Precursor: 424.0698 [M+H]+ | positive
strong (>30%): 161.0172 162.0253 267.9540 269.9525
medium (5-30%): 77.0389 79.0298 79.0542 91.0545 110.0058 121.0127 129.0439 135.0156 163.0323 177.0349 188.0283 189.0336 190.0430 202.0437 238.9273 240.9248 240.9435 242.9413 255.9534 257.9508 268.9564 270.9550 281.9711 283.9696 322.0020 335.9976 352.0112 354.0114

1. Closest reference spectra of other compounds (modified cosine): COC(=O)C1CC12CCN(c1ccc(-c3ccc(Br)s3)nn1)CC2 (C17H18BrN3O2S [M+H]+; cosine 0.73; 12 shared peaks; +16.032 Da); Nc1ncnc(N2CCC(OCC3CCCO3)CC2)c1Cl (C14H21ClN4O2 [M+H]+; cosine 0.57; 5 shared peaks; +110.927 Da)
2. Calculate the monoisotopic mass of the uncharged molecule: 423.0616
3. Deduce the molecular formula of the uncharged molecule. C18H22BrN3O2S
4. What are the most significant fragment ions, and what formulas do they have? 267.9540 C9H7BrN3S+, 162.0253 C8H6N2S+, 161.0172 C8H5N2S+
5. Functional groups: alcohol, piperidine, thiophene, aryl bromide
6. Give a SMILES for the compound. CCOC1CC(O)C12CCN(c1ccc(-c3ccc(Br)s3)nn1)CC2
7. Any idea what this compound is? 7-[6-(5-bromothiophen-2-yl)pyridazin-3-yl]-3-ethoxy-7-azaspiro[3.5]nonan-1-ol
8. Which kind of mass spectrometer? Bruker timsTOF Pro 2
9. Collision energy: 60 eV
10. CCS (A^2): 197.3
